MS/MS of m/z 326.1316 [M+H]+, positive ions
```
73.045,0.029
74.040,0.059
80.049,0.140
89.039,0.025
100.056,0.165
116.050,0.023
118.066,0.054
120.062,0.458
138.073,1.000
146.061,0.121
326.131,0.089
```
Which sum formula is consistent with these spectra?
C15H17F2N3O3
Top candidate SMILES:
COc1cc(CNC(=O)N2CC(F)(F)CC2CO)ccc1C#N
MS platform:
Bruker timsTOF Pro 2
Which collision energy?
20/40/60 eV combined
Collision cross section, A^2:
182.8
